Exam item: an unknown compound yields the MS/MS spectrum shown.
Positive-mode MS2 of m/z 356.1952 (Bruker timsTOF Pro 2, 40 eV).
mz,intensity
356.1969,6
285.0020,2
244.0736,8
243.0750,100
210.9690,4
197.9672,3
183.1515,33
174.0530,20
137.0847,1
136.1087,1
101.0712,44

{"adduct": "[M+Na]+", "neutral_mass": "333.2052", "precursor_ion": "C18H27N3NaO3+", "formula": "C18H27N3O3", "rdbe": "7", "groups": "amide; urea; benzene ring", "smiles": "CC(=O)Nc1cccc(OCCNC(=O)N(C)C2CCCCC2)c1"}
